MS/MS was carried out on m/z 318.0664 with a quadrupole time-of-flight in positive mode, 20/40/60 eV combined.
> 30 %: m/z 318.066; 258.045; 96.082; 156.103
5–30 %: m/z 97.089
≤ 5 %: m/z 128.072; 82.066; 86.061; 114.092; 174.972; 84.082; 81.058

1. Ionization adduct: [M+H]+
2. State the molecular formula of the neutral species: C14H17Cl2NO3
3. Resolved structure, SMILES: O=C(O)CCN1CCCC(Oc2ccc(Cl)c(Cl)c2)C1
